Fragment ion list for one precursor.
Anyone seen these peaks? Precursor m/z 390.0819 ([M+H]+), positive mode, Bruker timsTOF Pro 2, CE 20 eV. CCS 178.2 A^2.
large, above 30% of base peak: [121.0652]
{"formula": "C18H20BrN3O2", "smiles": "COc1ccc(CN(CC(=O)Nc2ccc(Br)cn2)C2CC2)cc1"}
